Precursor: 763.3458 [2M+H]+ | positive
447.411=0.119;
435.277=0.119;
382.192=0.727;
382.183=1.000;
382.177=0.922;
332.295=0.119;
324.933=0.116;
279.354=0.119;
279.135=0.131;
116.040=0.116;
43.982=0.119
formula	C21H23N3O4
fragments	382.177 C21H24N3O4+
instrument	Bruker timsTOF Pro 2
collision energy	20 eV
ccs	268.2
